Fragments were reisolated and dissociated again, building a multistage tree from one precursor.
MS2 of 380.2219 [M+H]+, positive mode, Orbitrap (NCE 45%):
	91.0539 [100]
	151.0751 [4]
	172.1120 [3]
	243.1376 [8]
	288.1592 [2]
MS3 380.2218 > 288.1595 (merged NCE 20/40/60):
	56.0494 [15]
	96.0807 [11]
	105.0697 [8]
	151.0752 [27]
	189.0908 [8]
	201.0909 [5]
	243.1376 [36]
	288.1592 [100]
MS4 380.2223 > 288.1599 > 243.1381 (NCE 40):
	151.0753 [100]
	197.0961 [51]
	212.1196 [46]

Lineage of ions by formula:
C24H30NO3+ -(C7H8)-> C17H22NO3+ -(CH3NO)-> C16H19O2+
{"formula": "C24H29NO3", "smiles": "c1(OC)cc2c(cc1OC)CC(CC1CCN(Cc3ccccc3)CC1)C2=O", "name": "donepezil"}
